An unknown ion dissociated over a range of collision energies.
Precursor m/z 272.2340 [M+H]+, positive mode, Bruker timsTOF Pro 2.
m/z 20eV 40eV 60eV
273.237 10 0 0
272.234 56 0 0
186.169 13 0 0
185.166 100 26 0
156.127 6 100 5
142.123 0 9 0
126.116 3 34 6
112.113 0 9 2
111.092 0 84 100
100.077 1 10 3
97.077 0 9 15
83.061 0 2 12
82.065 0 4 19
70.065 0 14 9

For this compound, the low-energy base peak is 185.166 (C10H21N2O+) and the high-energy base peak is 111.092 (C6H11N2+).
formula	C14H29N3O2
name	3-[3-ethyl-4-(2-methoxyethyl)piperazin-1-yl]-N,N-dimethylpropanamide
smiles	CCC1CN(CCC(=O)N(C)C)CCN1CCOC
